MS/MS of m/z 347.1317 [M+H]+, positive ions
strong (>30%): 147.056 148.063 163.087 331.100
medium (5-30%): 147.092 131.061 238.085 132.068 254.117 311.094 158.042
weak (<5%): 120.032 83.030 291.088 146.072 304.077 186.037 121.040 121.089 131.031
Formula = C17H16F2N4O2
Precursor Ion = C17H17F2N4O2+
Fragments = 331.100 C16H13F2N4O2+; 311.094 C16H12FN4O2+; 304.077 C14H10F2N4O2+; 291.088 C16H11N4O2+; 158.042 C7H6F2NO+
Rdbe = 11
Smiles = CC(C)c1ccc(-c2noc(-c3ccnc(OCC(F)F)c3)n2)cn1
Instrument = Bruker timsTOF Pro 2
Collision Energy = 60 eV
Ccs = 191.3
